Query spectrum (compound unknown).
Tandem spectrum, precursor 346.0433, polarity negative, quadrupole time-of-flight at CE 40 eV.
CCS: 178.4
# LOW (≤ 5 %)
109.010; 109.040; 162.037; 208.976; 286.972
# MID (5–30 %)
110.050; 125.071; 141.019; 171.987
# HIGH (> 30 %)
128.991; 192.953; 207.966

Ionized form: [M-H]-. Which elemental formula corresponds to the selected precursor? C13H14ClFN3O3S-. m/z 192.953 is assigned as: C6H3ClFO2S-. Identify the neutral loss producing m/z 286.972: C3H9N. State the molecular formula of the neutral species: C13H15ClFN3O3S. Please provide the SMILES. CN(C)Cc1nc(CNS(=O)(=O)c2ccc(F)cc2Cl)co1.
